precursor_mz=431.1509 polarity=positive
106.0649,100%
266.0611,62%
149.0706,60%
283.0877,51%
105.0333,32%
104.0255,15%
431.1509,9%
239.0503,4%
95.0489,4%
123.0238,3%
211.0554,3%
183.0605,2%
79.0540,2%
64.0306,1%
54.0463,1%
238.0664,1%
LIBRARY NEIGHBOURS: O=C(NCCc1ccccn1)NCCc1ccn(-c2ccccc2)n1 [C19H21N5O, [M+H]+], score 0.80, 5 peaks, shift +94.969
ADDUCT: [M+H]+
NEUTRAL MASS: 430.1441
FORMULA: C24H19FN4O3
PRECURSOR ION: C24H20FN4O3+
GROUPS: amide; urea; benzene ring; aryl fluoride
SMILES: NC(=O)Nc1ccc(CNC(=O)c2ccccc2-c2ncc(-c3ccc(F)cc3)o2)cc1
INSTRUMENT: Orbitrap ID-X
COLLISION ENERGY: stepped or merged NCE 15/20/60
